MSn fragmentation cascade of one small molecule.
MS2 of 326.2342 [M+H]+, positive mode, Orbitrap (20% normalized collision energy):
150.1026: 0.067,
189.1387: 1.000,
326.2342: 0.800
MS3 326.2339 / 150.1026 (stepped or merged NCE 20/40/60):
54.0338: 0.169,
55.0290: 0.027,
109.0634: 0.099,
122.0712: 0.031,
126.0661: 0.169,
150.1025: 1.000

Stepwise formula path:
C19H28N5+, minus C11H16N2 gives C8H12N3+
Question: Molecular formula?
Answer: C19H27N5
Question: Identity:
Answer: Dapiprazole
Question: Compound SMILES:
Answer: Cc1ccccc1N1CCN(CCc2nnc3n2CCCC3)CC1
